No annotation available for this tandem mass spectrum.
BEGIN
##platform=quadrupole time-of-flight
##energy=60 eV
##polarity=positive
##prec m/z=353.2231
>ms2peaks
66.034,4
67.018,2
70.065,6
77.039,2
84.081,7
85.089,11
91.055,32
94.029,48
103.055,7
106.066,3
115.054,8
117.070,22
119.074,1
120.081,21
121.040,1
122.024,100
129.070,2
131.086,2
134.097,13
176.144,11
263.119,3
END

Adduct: [M+H]+
Formula: C22H28N2O2
Smiles: c1cccc(CC2(NC(=O)c3cccn(C(C)(C)C)c3=O)CC2(C)C)c1
